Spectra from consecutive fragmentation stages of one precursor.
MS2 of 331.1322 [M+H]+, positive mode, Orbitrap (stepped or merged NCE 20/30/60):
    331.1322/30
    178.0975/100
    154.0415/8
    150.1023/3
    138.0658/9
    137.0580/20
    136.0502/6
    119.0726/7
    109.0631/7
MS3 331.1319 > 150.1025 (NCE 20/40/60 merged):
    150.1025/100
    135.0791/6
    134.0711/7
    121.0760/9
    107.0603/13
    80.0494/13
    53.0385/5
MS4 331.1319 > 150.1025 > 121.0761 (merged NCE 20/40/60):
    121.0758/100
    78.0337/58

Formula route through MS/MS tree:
C17H20ClN4O+ -(C9H8ClNO)-> C8H12N3+ -(CH3N)-> C7H9N2+
{"formula": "C17H19ClN4O", "smiles": "O=c1c(N2CCN(c3ccccc3Cl)CC2)nccn1C1CC1"}
